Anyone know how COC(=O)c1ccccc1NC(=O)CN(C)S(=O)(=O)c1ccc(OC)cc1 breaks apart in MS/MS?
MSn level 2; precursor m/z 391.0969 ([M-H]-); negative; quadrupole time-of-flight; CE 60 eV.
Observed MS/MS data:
mz 64.971 abund 11 HO2S-, mz 92.027 abund 100 C6H4O-, mz 93.036 abund 6 C6H5O-, mz 107.050 abund 80 C7H7O-, mz 107.054 abund 14, mz 120.045 abund 10 C7H6NO-, mz 171.011 abund 65 C7H7O3S-
